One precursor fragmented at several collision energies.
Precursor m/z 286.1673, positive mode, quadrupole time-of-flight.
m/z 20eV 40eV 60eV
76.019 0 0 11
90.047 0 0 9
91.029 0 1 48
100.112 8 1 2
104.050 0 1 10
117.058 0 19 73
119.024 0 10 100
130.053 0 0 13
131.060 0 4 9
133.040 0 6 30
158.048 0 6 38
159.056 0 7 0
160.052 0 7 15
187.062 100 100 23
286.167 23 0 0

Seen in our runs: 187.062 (C9H7N4O+) tops the low-energy scan, 119.024 (C6H3N2O+) tops the high-energy scan.
{"adduct": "[M+H]+", "fragments": "187.062 C9H7N4O+; 160.052 C8H6N3O+; 133.040 C7H5N2O+; 119.024 C6H3N2O+; 91.029 C5H3N2+; 76.019 C5H2N+", "formula": "C15H19N5O", "smiles": "CC1CCN(C(=O)Nc2ccc(-n3cccn3)nc2)CC1", "name": "4-methyl-N-[6-(1H-pyrazol-1-yl)pyridin-3-yl]piperidine-1-carboxamide"}
